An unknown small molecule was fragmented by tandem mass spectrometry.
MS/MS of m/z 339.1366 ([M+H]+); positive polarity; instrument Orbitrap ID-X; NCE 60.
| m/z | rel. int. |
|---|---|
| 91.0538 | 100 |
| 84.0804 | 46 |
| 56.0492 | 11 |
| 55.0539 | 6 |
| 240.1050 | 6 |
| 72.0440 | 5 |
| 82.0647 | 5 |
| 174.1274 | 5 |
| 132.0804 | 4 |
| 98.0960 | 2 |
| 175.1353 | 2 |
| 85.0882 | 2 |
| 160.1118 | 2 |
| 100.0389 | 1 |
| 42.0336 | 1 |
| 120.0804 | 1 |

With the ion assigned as [M+H]+, the free molecule has mass 339.1366 - 1.0073 = 338.1293.
Elemental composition C16H22N2O4S (-2.1 ppm, RDBE 7), picked from 34 formulas within 5 ppm.
Taking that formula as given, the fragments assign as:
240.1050 C12H18NO2S+, loss of C4H5NO2
91.0538 C7H7+, loss of C9H16N2O4S; benzyl/tropylium
84.0804 C5H10N+, loss of C11H13NO4S; tetrahydropyridinium (piperidine type)
56.0492 C3H6N+, loss of C13H17NO4S
55.0539 C4H7+, loss of C12H16N2O4S
Substructures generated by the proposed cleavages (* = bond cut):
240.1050 *N1CCC(S(=O)(=O)Cc2ccccc2)CC1
91.0538 *Cc1ccccc1
84.0804 *C1CCN(*)CC1
Annotation: CC(=O)NCC(=O)N1CCC(S(=O)(=O)Cc2ccccc2)CC1, C16H22N2O4S
